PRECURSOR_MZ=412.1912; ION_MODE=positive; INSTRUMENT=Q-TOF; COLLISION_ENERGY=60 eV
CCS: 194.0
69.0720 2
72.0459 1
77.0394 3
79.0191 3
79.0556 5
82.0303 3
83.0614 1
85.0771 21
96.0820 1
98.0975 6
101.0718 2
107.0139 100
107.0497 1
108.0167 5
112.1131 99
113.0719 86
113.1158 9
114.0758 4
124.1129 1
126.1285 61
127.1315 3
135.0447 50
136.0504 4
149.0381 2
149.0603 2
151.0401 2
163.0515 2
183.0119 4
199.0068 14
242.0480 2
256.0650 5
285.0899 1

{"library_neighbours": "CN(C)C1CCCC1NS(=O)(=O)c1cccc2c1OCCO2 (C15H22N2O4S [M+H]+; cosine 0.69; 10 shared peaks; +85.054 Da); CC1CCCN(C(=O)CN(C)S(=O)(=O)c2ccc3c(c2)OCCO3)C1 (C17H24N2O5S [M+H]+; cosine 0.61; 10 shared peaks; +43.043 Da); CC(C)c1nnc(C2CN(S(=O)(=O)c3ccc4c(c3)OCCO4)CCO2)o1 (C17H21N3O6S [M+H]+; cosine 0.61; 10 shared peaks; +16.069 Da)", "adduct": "[M+H]+", "formula": "C19H29N3O5S", "rdbe": "7", "groups": "amide, tertiary amine, sulfonamide, benzene ring", "name": "2-(N-{2-[cyclopentyl(methyl)amino]ethyl}-2,3-dihydro-1,4-benzodioxine-5-sulfonamido)-N-methylacetamide", "smiles": "CNC(=O)CN(CCN(C)C1CCCC1)S(=O)(=O)c1cccc2c1OCCO2"}
